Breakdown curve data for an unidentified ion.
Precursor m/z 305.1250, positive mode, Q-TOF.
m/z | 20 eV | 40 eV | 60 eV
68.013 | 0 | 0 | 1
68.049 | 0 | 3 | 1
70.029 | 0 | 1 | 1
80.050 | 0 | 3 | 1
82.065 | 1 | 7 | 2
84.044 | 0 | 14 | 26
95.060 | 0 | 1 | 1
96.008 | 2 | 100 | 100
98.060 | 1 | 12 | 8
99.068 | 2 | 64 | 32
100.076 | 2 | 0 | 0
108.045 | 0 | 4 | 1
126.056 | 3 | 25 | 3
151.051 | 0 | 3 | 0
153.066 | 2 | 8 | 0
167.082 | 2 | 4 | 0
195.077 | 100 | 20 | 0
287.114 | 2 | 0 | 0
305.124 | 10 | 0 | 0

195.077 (C9H11N2O3+) dominates at low energy and 96.008 (C4H2NO2+) at high energy.
Question: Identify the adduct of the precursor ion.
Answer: [M+H]+
Question: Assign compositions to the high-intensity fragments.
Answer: 195.077 C9H11N2O3+, 126.056 C6H8NO2+, 98.060 C5H8NO+, 96.008 C4H2NO2+, 84.044 C4H6NO+
Question: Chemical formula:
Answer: C14H16N4O4
Question: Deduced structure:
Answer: C1CC1c1noc(C2C(C)OCCN2C(=O)c2ccon2)n1
